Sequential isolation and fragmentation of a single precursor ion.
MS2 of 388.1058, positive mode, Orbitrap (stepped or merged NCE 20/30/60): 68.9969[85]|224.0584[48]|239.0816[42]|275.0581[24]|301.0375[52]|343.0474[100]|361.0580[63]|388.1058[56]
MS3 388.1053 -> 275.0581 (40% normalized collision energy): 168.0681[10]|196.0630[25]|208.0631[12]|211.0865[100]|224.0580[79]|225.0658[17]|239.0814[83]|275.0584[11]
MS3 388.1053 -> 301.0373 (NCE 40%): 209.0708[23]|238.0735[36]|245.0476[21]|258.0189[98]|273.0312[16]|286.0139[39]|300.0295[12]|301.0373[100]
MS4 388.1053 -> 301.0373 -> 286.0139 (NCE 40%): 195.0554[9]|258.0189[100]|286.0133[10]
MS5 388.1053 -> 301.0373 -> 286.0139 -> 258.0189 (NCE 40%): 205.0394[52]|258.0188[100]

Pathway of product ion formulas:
C19H19ClN3O4+ -(C5H7NO2)-> C14H12ClN2O2+
C19H19ClN3O4+ -(C4H9NO)-> C15H10ClN2O3+ -(CH3)-> C14H7ClN2O3+ -(CO)-> C13H7ClN2O2+
Which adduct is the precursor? [M+H]+
Which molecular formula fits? C19H18ClN3O4
Which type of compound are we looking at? Organoheterocyclic compounds > Azoles > Pyrazoles
Predicted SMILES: CCNC(=O)c1[nH]nc(-c2cc(Cl)c(O)cc2O)c1-c1ccc(OC)cc1
